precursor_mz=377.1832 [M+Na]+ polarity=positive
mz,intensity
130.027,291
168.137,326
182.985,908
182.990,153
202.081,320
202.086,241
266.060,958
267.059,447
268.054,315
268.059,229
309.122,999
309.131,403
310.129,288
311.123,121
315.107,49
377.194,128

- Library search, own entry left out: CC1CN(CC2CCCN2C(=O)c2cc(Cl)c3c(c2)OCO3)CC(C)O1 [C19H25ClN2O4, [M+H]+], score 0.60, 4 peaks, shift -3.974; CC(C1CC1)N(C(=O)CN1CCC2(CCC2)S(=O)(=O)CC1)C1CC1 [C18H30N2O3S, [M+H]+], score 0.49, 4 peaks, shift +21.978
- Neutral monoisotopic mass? 354.1943
- What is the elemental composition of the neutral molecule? C21H26N2O3
- Can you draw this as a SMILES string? CC(OCc1ccccc1)C(=O)NCc1cccnc1OC1CCCC1
- MS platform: Bruker timsTOF Pro 2
- Energy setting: 40 eV
- CCS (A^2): 194.4
